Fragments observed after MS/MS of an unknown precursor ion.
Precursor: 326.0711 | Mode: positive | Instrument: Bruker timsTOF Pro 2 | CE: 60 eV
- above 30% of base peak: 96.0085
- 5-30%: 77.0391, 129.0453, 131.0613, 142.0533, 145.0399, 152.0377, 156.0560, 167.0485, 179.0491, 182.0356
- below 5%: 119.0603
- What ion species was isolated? [M+H]+
- How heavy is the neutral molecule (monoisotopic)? 325.0633
- Composition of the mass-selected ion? C15H12N5O2S+
- Which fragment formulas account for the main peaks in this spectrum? 152.0377 C10H4N2+, 96.0085 C4H2NO2+, 77.0391 C6H5+
- Note: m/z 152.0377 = C10H4N2+
- From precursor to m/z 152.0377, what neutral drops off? C5H8N3O2S
- Diagnostic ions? 77.0391 = phenyl
- Predicted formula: C15H11N5O2S
- DBE: 13
- Which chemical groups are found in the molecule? amide, nitrile, thioether, benzene ring, pyrazole
- SMILES: CSc1nn(-c2ccccc2)c(NC(=O)c2cocn2)c1C#N
